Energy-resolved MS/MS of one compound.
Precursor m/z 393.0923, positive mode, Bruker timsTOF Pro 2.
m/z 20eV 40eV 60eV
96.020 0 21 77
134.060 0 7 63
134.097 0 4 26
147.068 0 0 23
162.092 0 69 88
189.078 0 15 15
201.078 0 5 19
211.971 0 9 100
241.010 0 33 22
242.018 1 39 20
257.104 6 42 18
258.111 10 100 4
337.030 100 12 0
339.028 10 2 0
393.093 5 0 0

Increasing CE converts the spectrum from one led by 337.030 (C13H14BrN4O2+) to one led by 211.971 (C8H7BrNO+).
Adduct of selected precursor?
[M+H]+
Which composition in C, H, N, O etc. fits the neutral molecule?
C17H21BrN4O2
Can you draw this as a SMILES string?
Cc1cc2c(cc1Br)N(C(=O)c1ncn(C(C)(C)C)n1)CC(C)O2
